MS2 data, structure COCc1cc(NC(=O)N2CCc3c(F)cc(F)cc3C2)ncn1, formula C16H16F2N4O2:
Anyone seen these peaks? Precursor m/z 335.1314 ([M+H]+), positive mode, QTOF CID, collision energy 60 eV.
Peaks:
strong (>30%): 107.0245 [C5H3N2O+] 127.0360 [C7H5F2+] 133.0454 151.0359 [C9H5F2+] 153.0496 [C9H7F2+] 178.0468 [C10H6F2N+]
medium (5-30%): 79.0291 [C4H3N2+] 134.0413 141.0517 [C8H7F2+] 148.0560 [C9H7FN+] 158.0405 [C10H5FN+] 166.0618 [C7H8N3O2+] 181.0341
weak (<5%): 81.0445 [C4H5N2+] 101.0391 [C8H5+] 109.0403 168.0616 [C9H8F2N+] 169.0463 177.0380 [C10H5F2N+] 196.0567 [C10H8F2NO+]
CCS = 181.3
